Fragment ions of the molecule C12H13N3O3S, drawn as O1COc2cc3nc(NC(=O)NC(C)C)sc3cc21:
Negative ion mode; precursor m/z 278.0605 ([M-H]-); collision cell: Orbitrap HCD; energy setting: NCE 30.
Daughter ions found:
**abundant** 165.0120 [C7H5N2OS-] 193.0069 [C8H5N2O2S-]
**less abundant** 138.0013 [C6H4NOS-] 164.0043 [C7H4N2OS-]
**low abundance** 119.0245 278.0591 [C12H12N3O3S-]
